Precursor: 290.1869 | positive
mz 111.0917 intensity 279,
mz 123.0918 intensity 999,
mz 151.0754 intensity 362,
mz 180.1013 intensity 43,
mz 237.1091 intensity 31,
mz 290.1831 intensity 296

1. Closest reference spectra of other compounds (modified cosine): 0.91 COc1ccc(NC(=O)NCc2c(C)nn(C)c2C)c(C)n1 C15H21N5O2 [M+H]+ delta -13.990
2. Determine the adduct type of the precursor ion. [M+H]+
3. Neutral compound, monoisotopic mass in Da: 289.1790
4. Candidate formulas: C16H23N3O2 (+2.1 ppm), C15H28ClNO2 (-4.3 ppm), C11H24ClN7 (+5.0 ppm), C11H23F4N3O (+6.6 ppm); 9 CHNOPSFCl formulas within 10 ppm
5. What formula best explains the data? C16H23N3O2
6. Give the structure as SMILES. COc1ccc(OC)c(CNCc2c(C)nn(C)c2C)c1
7. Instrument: Bruker timsTOF Pro 2
8. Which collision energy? 20 eV
9. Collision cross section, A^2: 162.7
